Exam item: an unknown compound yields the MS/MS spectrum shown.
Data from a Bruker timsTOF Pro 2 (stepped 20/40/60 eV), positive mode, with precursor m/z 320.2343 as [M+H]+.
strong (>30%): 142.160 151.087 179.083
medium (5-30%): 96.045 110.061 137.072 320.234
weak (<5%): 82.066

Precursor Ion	C18H30N3O2+
Formula	C18H29N3O2
Rdbe	6
Smiles	CCCC1CCCN(C(=O)CCc2c(C)nc(C)[nH]c2=O)CC1
